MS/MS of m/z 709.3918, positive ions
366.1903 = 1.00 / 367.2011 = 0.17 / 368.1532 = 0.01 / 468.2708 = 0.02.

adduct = [2M+Na]+
formula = C18H25N5O2
precursor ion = C36H50N10NaO4+
fragments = 366.1903 C18H25N5NaO2+
instrument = Bruker timsTOF Pro 2
collision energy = 20 eV
ccs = 277.8
